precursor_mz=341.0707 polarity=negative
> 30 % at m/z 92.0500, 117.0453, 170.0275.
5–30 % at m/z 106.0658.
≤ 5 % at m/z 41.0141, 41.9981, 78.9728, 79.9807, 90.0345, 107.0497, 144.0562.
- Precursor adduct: [M-H]-
- Best-fit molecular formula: C16H14N4O3S
- Determine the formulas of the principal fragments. 170.0275 C7H8NO2S-; 144.0562 C8H6N3-; 79.9807 H2NO2S-
- Proposed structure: Cc1ccc(S(=O)(=O)NC(=O)c2cnn(-c3ccccc3)n2)cc1
- Instrument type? Orbitrap ID-X
- Energy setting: 60% (normalized)
